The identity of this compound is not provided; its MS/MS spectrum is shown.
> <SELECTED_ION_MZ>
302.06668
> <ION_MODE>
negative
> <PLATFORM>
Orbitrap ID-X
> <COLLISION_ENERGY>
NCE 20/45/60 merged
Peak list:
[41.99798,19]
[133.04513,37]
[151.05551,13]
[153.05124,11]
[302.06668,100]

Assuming [M-H]-, subtracting the adduct gives 302.06668 + 1.0073 = 303.0740 Da for the neutral.
Of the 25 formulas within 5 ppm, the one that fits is C13H15F2NO3S (-0.4 ppm, RDBE 6).
Interpretation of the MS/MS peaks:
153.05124 C9H7F2-, loss of C4H7NO3S
133.04513 C9H6F-, loss of C4H8FNO3S
41.99798 CNO-, loss of C12H14F2O2S; cyanate
Fragment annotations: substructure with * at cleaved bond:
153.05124 *c1cc(C2CC2)c(F)cc1F
The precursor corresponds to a C13H15F2NO3S species with structure CCCS(=O)(=O)NC(=O)c1cc(C2CC2)c(F)cc1F.
